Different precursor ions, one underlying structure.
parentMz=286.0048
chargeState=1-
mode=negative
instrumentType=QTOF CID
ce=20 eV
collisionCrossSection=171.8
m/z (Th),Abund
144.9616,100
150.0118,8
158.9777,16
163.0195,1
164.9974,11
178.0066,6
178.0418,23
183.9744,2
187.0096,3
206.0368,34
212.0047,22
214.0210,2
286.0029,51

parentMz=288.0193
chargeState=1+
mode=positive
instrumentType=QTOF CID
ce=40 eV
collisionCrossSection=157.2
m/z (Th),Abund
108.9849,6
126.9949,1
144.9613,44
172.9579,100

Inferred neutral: 287.0121 from 286.0048 as [M-H]-; 287.0120 from 288.0193 as [M+H]+
- MolecularFormula: C12H11Cl2NO3
- Annotate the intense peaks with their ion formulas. from the [M+H]+ precursor, 172.9579 C7H3Cl2O+; 144.9613 C6H3Cl2+; 108.9849 C6H2Cl+
- Top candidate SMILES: O=C(O)CN(C(=O)c1cc(Cl)ccc1Cl)C1CC1
- Identify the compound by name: 2-[N-cyclopropyl-1-(2,5-dichlorophenyl)formamido]acetic acid
